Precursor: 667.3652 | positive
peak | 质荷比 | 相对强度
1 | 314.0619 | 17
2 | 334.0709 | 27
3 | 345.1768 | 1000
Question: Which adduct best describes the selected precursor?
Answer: [2M+Na]+
Question: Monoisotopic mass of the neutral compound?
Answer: 322.1868
Question: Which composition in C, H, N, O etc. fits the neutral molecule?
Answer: C15H25F3N2O2
Question: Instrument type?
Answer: Bruker timsTOF Pro 2
Question: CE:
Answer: 60 eV
Question: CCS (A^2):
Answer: 253.1
